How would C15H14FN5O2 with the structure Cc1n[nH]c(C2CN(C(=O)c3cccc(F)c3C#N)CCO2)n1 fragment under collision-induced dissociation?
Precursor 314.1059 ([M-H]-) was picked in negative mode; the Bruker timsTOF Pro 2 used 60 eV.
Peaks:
strong (>30%): 120.0258 [C7H3FN-] 96.0572 [C4H6N3-]
medium (5-30%): 121.0515 [C5H5N4-] 100.0189 [C7H2N-]
weak (<5%): 149.0474 [C6H5N4O-] 134.0405 [C8H5FN-] 110.0371 108.0569 [C5H6N3-]
Collision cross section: 167.3
